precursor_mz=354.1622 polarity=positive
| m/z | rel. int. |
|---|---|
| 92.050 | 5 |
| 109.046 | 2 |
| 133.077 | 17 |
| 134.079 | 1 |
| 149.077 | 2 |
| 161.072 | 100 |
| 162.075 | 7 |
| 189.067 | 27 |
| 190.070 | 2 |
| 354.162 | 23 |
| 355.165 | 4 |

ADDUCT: [M+H]+
FORMULA: C20H20FN3O2
SMILES: c1cccc2c1n(C)c(=O)n2CC(=O)N1CCCC1c1cccc(F)c1
INSTRUMENT: Bruker timsTOF Pro 2
COLLISION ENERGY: stepped 20/40/60 eV
CCS: 176.8
